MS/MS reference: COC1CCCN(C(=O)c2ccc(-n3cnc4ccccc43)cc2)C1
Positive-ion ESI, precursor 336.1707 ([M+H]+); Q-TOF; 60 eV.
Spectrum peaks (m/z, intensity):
30-100%: 194.0848,193.0769
5-30%: 250.0982,276.1140,208.1006,192.0691,221.0714
Collision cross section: 189.7
